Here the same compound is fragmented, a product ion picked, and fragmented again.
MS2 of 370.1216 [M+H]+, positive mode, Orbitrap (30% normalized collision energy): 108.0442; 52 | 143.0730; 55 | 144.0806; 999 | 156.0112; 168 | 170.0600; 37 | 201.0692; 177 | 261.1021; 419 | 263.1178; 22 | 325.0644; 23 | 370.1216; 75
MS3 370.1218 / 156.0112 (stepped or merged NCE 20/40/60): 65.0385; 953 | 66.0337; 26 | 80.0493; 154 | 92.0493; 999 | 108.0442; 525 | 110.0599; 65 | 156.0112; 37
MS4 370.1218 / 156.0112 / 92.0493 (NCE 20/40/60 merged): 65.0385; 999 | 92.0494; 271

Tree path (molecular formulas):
C19H20N3O3S+, minus C13H14N2O gives C6H6NO2S+, minus O2S gives C6H6N+
Formula	C19H19N3O3S
Smiles	C(C)NS(=O)(=O)c1ccc(NC(=O)Nc2cccc3ccccc23)cc1
